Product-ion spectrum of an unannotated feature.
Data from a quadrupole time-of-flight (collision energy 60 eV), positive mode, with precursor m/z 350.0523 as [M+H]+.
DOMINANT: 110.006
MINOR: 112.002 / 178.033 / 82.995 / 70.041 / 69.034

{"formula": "C16H15NO4S2", "smiles": "Cc1oc(-c2cccs2)nc1COc1ccc(S(C)(=O)=O)cc1"}
